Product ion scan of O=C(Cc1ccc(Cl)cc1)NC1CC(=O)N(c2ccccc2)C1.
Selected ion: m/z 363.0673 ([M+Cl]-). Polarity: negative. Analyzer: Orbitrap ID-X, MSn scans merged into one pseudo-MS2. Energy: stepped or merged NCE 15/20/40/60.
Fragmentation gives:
41.998 <20> 66.035 <11> 87.020 <5> 90.035 <7> 92.050 <74> 93.046 <5> 118.030 <6> 118.041 <9> 120.057 <100> 148.051 <3> 211.088 <3> 363.070 <6>
